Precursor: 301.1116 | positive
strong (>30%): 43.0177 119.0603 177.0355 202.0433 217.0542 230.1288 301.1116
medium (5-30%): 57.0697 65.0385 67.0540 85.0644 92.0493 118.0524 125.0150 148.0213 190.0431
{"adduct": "[M+H]+", "formula": "C15H16N4OS", "precursor_ion": "C15H17N4OS+", "fragments": "230.1288 C13H16N3O+, 217.0542 C10H9N4S+, 202.0433 C10H8N3S+, 177.0355 C8H7N3S+, 43.0177 C2H3O+", "diagnostic_ions": "57.0697 = butyl cation", "rdbe": "10", "groups": "nitrile, thioether, benzene ring, pyrimidine", "smiles": "N#CCSc1nc(NCC2CCCO2)c2ccccc2n1", "instrument": "Orbitrap ID-X, MSn scans merged into one pseudo-MS2", "collision_energy": "stepped or merged NCE 20/30/40/45/60"}
